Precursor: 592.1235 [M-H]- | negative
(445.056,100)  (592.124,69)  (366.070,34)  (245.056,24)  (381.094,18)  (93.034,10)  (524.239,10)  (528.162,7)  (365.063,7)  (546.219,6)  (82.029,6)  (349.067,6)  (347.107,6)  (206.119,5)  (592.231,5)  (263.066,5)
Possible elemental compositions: C21H35Cl2F5NO4PS (-2.3 ppm), C29H19F4N5O5 (-2.5 ppm), C34H27NO5S2 (-3.9 ppm); 396 CHNOPSFCl formulas within 5 ppm. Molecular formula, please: C34H27NO5S2. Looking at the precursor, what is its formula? C34H26NO5S2-. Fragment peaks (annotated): 528.162 C34H26NO3S-, 445.056 C25H17O4S2-, 381.094 C25H17O2S-, 366.070 C24H14O2S-, 93.034 C6H5O-. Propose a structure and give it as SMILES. COc1ccc(C(=O)c2ccccc2-c2ccc3c(c2)S(=O)(=O)Cc2cc(C(=O)NCc4ccc(C)cc4)sc2-3)cc1. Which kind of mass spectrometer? Orbitrap ID-X. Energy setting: merged NCE 20/30/60.
